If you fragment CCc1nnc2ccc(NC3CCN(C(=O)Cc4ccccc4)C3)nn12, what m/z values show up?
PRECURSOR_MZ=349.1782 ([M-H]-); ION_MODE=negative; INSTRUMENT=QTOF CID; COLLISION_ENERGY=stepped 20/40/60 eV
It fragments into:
349.179 38%
231.137 100%
162.078 11%
147.068 23%
132.044 3%
Collision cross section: 187.9
